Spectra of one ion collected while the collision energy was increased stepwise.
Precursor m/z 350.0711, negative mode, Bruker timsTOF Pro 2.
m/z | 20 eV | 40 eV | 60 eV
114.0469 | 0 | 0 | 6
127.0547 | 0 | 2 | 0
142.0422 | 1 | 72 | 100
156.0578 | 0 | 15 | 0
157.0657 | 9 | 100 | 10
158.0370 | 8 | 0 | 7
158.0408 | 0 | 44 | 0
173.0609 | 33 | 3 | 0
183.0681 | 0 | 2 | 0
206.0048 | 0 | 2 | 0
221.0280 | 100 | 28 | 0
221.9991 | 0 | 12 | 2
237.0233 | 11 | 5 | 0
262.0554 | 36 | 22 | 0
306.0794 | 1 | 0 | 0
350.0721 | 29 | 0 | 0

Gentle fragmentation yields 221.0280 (C11H9O3S-) as the main ion, while stronger fragmentation makes 142.0422 (C10H6O-) the main ion.
- Which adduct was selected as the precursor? [M-H]-
- Key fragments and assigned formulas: 262.0554 C13H12NO3S-; 221.0280 C11H9O3S-; 157.0657 C11H9O-; 156.0578 C11H8O-; 142.0422 C10H6O-
- Elemental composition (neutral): C16H17NO6S
- Output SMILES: COc1ccc(S(=O)(=O)N2CCOCC2C(=O)O)c2ccccc12
